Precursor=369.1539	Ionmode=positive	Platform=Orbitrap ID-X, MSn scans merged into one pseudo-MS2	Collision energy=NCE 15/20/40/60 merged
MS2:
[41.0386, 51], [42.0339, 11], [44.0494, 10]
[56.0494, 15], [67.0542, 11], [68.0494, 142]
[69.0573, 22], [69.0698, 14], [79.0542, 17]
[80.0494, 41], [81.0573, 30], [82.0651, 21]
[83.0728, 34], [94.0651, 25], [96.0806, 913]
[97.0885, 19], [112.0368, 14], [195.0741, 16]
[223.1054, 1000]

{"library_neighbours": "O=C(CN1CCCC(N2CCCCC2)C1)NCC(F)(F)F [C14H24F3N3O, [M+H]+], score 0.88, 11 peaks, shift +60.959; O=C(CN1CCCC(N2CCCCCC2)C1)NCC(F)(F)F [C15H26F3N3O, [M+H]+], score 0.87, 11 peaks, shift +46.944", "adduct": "[M+H]+", "candidate_formulas": "C17H19F3N4O2 (+1.7 ppm), C22H22ClFN2 (+2.9 ppm), C20H18F2N4O (+4.8 ppm); 44 CHNOPSFCl formulas within 5 ppm", "formula": "C17H19F3N4O2", "precursor_ion": "C17H20F3N4O2+", "rdbe": "9", "smiles": "O=C(CN1CCCCC1c1nc(-c2ccccc2)no1)NCC(F)(F)F"}
